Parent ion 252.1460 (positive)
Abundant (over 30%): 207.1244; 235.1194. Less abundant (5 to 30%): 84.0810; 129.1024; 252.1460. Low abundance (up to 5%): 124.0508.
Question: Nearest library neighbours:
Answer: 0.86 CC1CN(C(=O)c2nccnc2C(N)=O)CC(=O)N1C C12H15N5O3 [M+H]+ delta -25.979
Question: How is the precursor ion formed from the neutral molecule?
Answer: [M+H]+
Question: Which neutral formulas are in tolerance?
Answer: C11H17N5O2 (+2.0 ppm), C11H25NOS2 (+3.9 ppm), C9H22N3O3P (-4.6 ppm); 4 CHNOPSFCl formulas within 5 ppm
Question: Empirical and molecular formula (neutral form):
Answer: C11H17N5O2
Question: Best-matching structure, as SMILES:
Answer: c1(C)nc(CC(=O)N2CCCCC2C(N)=O)n[nH]1
Question: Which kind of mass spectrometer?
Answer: Orbitrap ID-X
Question: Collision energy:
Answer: NCE 15
